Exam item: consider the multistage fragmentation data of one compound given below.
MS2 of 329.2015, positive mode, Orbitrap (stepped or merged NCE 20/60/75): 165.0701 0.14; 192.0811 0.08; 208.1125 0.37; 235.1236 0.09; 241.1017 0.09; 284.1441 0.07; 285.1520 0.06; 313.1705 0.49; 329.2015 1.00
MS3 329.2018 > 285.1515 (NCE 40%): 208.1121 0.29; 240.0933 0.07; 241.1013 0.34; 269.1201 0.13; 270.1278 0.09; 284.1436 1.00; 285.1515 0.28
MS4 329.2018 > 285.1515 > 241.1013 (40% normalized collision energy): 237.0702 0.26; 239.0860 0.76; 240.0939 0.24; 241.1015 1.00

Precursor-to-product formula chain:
C23H25N2+ -(C2H6N)-> C21H19N+ -(C2H6N)-> C19H13+
How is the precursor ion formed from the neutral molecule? [M]+. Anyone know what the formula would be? C23H25N2+. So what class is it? Benzenoids > Benzene and substituted derivatives > Diphenylmethanes. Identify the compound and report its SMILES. C1=CC(=C(c2ccccc2)c2ccc(N(C)C)cc2)C=CC1=[N+](C)C. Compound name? Malachite green cation.
